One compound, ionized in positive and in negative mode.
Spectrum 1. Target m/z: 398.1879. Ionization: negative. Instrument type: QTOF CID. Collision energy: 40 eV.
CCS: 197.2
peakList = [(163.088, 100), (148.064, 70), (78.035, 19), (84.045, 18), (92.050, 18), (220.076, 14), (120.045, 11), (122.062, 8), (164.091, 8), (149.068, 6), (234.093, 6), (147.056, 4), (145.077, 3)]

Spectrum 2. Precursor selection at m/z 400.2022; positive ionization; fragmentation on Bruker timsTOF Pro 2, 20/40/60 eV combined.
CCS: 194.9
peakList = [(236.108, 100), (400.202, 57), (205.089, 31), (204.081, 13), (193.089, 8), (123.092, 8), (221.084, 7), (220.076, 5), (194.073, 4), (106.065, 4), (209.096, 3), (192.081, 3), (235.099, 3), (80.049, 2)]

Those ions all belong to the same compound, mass 399.1952 from 398.1879 as [M-H]-; 399.1949 from 400.2022 as [M+H]+.
formula: C25H25N3O2
fragments: from the [M+H]+ precursor, 236.108 C16H14NO+, 205.089 C15H11N+, 204.081 C15H10N+, 193.089 C14H11N+, 123.092 C7H11N2+
smiles: COc1ccc(-c2[nH]c3ccccc3c2CCC(=O)NC(C)c2ccncc2)cc1
